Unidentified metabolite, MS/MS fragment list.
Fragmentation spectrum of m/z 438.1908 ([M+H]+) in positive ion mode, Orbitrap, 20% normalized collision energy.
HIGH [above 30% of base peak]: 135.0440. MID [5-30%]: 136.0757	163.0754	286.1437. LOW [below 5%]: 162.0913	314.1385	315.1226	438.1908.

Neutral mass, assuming [M+H]+: 438.1908 - 1.0073 = 437.1835 Da.
Mass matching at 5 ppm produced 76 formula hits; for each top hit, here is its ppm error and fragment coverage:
C15H25F2N7O6 +0.2 ppm, 100%
C25H27NO6 -0.7 ppm, 100%
C20H28ClN5O4 +1.2 ppm, 100%
Rather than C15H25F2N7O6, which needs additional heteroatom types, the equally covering C25H27NO6 is selected (-0.7 ppm, RDBE 13).
How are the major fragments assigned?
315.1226 C18H19O5+, loss of C7H9NO
314.1385 C18H20NO4+, loss of C7H8O2
286.1437 C17H20NO3+, loss of C8H8O3
163.0754 C10H11O2+, loss of C15H17NO4
162.0913 C10H12NO+, loss of C15H16O5
136.0757 C8H10NO+, loss of C17H18O5
135.0440 C8H7O2+, loss of C17H21NO4; methylenedioxybenzyl or methoxybenzoyl
Annotated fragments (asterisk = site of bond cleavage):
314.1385 *CC(O)CN(C(=O)c1ccc(OC)cc1)c1ccc(OC)cc1
286.1437 *C(COc1ccc(OC)cc1)CN(*)c1ccc(OC)cc1
163.0754 *CC(*)COc1ccc(OC)cc1
136.0757 *CN(*)c1ccc(OC)cc1
Hence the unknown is COc1ccc(OCC(O)CN(C(=O)c2ccc(OC)cc2)c2ccc(OC)cc2)cc1, corresponding to C25H27NO6.
